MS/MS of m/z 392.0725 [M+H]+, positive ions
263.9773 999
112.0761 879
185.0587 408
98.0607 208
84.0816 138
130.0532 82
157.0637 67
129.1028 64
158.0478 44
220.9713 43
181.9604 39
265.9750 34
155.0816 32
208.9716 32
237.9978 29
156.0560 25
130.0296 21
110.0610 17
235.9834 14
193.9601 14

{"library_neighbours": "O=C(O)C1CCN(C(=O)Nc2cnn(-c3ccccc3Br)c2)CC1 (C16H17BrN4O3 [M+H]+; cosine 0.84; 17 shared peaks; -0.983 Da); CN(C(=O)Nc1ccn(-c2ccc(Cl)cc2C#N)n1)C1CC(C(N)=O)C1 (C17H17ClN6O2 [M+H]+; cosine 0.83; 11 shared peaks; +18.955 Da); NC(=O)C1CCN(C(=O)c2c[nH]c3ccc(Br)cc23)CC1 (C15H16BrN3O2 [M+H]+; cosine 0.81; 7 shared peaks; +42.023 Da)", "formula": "C16H18BrN5O2", "fragments": "263.9773 C10H7BrN3O+; 129.1028 C6H13N2O+; 112.0761 C6H10NO+; 98.0607 C5H8NO+; 84.0816 C5H10N+", "smiles": "C1(C(N)=O)CC(N(C)C(=O)Nc2cnn(-c3ccccc3Br)c2)C1", "name": "(1s,3s)-3-({[1-(2-bromophenyl)-1H-pyrazol-4-yl]carbamoyl}(methyl)amino)cyclobutane-1-carboxamide", "instrument": "Bruker timsTOF Pro 2", "collision_energy": "40 eV", "ccs": "185.6"}
